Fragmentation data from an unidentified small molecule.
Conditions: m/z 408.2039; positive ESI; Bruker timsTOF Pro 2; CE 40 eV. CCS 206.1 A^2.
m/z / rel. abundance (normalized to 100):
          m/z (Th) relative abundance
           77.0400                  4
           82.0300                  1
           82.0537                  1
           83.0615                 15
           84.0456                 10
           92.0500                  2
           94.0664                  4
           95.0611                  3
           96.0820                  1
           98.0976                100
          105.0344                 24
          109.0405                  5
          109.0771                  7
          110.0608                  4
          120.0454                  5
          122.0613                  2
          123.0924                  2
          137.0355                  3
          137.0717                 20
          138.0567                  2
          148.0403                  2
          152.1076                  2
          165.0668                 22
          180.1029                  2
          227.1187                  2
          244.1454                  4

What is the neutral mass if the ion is [M+H]+? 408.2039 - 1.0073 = 407.1966 Da.
Within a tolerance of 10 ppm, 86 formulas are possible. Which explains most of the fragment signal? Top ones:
C19H26FN5O4 -0.6 ppm, 100%
C20H30N3O4P -1.9 ppm, 100%
C22H25N5O3 +2.2 ppm, 100%
Result: C22H25N5O3 (+2.2 ppm, RDBE 13). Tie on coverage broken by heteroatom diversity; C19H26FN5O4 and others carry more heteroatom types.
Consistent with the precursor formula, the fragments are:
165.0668 C8H9N2O2+, loss of C14H17N3O
137.0717 C7H9N2O+, loss of C15H17N3O2
120.0454 C7H6NO+, loss of C15H20N4O2
109.0771 C6H9N2+, loss of C16H17N3O3
109.0405 C5H5N2O+, loss of C17H21N3O2
105.0344 C7H5O+, loss of C15H21N5O2
98.0976 C6H12N+, loss of C16H14N4O3
84.0456 C4H6NO+, loss of C18H20N4O2
83.0615 C4H7N2+, loss of C18H19N3O3
Rough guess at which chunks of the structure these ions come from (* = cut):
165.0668 *C(=O)CCc1nc(C2CC2)no1
137.0717 *CCc1nc(C2CC2)no1
109.0405 *c1nc(C2CC2)no1
98.0976 *C1CCCCCN1*
Formula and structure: C22H25N5O3; O=C(CCc1nc(C2CC2)no1)N1CCCCCC1c1noc(-c2ccccc2)n1
